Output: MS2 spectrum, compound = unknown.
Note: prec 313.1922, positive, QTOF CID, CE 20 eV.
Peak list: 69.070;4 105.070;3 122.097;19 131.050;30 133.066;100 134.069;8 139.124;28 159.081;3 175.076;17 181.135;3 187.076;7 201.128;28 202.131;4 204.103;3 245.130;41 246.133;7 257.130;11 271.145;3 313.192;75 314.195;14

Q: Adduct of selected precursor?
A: [M+H]+
Q: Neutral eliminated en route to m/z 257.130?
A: C4H8
Q: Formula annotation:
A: C19H24N2O2
Q: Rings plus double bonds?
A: 9
Q: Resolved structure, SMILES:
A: CC(C1CC1)N(CCC#N)C(=O)CC1CCOc2ccccc21
